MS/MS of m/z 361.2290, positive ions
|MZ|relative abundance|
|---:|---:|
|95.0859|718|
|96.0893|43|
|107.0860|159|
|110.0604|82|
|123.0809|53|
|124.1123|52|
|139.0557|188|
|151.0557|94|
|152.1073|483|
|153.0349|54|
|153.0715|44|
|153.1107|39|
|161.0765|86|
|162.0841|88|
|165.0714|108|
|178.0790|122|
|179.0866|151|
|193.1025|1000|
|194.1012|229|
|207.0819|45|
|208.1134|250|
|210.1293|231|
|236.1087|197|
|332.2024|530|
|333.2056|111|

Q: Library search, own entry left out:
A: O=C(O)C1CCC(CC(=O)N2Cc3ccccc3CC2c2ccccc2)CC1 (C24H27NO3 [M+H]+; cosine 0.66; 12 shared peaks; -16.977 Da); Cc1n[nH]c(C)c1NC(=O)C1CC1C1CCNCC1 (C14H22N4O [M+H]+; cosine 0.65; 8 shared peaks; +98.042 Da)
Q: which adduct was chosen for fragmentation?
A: [M+H]+
Q: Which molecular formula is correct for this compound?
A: C21H29FN2O2
Q: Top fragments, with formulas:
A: 332.2024 C20H27FNO2+, 193.1025 C12H14FO+, 95.0859 C7H11+
Q: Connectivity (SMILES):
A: COc1ccc(C2CCN(C(=O)C3CC4(CCNCC4)C3)C2C)cc1F
Q: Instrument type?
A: Bruker timsTOF Pro 2
Q: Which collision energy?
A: 40 eV
Q: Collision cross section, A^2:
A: 206.2
